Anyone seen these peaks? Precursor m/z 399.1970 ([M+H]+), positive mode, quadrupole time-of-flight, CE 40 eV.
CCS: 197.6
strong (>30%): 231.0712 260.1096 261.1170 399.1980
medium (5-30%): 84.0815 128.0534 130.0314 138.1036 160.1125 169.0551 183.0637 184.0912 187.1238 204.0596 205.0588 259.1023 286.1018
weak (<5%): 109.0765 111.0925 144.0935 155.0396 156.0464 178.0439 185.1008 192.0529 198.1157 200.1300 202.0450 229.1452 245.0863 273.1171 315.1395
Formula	C20H26N6OS
Smiles	CC(C)Cc1nc(CSc2nnc(N3CCCCC3)n2-c2ccccc2)no1
